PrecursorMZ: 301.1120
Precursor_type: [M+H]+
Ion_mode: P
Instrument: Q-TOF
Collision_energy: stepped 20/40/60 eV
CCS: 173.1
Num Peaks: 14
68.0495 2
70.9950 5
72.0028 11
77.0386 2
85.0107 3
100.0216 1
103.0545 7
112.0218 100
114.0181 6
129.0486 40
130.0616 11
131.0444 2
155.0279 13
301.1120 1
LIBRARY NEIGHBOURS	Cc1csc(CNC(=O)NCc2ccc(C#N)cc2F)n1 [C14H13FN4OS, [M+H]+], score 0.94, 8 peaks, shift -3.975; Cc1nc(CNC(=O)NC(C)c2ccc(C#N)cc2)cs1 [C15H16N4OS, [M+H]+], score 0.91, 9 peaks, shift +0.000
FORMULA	C15H16N4OS
FRAGMENTS	155.0279 C6H7N2OS+, 129.0486 C5H9N2S+, 112.0218 C5H6NS+
SMILES	Cc1csc(CNC(=O)NC(C)c2ccc(C#N)cc2)n1
